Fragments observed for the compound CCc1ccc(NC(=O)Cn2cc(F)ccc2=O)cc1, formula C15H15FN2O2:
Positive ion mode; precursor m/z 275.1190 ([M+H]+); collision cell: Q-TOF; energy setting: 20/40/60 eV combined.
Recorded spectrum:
78.034 6.6
96.025 5.9 "C5H3FN+"
98.041 81.4 "C5H5FN+"
126.036 51.9 "C6H5FNO+"
154.031 100.0 "C7H5FNO2+"
Ion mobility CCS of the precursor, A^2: 233.4
